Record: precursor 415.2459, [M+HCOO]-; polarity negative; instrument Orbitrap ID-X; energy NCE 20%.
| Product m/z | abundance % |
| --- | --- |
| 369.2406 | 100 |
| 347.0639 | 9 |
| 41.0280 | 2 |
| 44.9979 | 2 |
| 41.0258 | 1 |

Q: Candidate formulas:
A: C20H30N6O (-1.1 ppm), C22H33F3O (-1.8 ppm), C15H30F4N6 (+2.4 ppm); 14 CHNOPSFCl formulas within 5 ppm
Q: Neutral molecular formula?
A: C20H30N6O
Q: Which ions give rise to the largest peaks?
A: 369.2406 C20H29N6O-
